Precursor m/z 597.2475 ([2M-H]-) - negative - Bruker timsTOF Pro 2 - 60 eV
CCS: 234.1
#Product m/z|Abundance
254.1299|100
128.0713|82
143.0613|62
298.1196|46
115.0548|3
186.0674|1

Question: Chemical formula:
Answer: C16H17N3O3
Question: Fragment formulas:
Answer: 298.1196 C16H16N3O3-, 254.1299 C15H16N3O-, 143.0613 C9H7N2-, 128.0713 C6H10NO2-
Question: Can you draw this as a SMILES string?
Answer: O=C(O)C1CCCN(C(=O)c2c[nH]nc2-c2ccccc2)C1
